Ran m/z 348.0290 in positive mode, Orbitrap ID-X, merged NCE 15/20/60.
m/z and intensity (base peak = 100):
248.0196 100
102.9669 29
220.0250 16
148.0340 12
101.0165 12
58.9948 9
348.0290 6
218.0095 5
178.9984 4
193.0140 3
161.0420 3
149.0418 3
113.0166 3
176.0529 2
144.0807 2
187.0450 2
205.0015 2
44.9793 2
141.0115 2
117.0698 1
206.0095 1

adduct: [M+H]+
formula: C15H13N3OS3
groups: amide; thioether; benzene ring; thiazole
smiles: Cc1ccc(-c2csc(SCC(=O)Nc3nccs3)n2)cc1
name: 2-{[4-(4-methylphenyl)-1,3-thiazol-2-yl]sulfanyl}-N-(1,3-thiazol-2-yl)acetamide
